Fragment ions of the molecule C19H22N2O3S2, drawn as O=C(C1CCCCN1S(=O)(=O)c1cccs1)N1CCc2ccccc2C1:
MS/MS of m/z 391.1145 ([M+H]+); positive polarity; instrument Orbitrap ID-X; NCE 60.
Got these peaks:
146.957 100
230.030 20
98.990 14
149.023 5
166.068 4
